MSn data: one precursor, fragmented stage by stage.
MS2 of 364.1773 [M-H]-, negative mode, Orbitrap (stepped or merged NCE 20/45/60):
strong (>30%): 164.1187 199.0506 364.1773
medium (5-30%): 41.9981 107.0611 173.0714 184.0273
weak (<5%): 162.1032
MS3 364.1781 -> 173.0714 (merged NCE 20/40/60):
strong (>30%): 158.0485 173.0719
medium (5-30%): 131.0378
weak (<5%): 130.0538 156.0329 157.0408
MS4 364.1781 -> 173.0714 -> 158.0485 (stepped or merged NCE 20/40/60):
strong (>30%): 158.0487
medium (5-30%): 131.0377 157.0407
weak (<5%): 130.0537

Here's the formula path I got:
C20H22N5O2- -(C10H13N3O)-> C10H9N2O- -(CH3)-> C9H6N2O-
Formula: C20H23N5O2
Smiles: c12ccc(NC(=O)N3CCC(c4cn[nH]c4C)CC3)cc1n(C)c(=O)cc2
